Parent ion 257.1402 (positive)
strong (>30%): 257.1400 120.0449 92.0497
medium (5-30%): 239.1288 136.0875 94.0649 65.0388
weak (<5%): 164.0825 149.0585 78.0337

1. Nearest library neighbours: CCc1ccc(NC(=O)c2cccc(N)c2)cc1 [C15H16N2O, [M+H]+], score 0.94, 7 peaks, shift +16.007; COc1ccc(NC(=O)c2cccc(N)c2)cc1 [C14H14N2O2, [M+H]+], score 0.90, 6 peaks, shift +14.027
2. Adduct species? [M+H]+
3. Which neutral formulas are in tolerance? C14H16N4O (+2.0 ppm), C14H24S2 (+3.8 ppm), C13H20O5 (+7.2 ppm); 14 CHNOPSFCl formulas within 10 ppm
4. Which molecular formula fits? C14H16N4O
5. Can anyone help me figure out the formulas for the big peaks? 239.1288 C14H15N4+, 164.0825 C8H10N3O+, 136.0875 C7H10N3+, 120.0449 C7H6NO+, 94.0649 C6H8N+, 92.0497 C6H6N+
6. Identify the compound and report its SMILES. Cc1ccc(C(=O)Nc2cccnc2N(C)C)cn1
7. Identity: N-[2-(dimethylamino)pyridin-3-yl]-6-methylpyridine-3-carboxamide
8. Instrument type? Bruker timsTOF Pro 2
9. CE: 20/40/60 eV combined
10. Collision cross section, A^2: 159.8
